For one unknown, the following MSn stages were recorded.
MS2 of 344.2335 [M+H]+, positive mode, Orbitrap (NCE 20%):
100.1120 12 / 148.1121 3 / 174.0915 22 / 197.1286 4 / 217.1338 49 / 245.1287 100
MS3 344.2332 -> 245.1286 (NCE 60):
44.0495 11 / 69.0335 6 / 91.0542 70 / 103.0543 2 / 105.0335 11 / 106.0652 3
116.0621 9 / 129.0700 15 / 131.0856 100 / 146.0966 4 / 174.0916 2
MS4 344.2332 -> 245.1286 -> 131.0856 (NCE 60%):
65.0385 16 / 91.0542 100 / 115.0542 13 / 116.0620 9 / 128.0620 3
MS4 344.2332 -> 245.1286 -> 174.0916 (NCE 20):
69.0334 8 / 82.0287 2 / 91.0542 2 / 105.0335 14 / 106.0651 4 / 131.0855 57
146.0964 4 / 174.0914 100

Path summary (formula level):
C20H30N3O2+ -(C6H13N)-> C14H17N2O2+ -(C4H6N2O2)-> C10H11+
C20H30N3O2+ -(C6H13N)-> C14H17N2O2+ -(C3H5NO)-> C11H12NO+
- Formula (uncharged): C20H29N3O2
- Write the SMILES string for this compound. c1cccc(C2CCCN2C(=O)NC(C)C(=O)N2CCCCC2C)c1
